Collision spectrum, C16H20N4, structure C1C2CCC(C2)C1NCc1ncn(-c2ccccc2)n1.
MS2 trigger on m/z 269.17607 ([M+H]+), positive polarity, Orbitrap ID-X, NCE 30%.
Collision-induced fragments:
# Peak m/z	intensity
175.09790	100
95.08543	99
158.07117	40
269.17630	37
67.05415	7
146.07125	3
124.11206	2
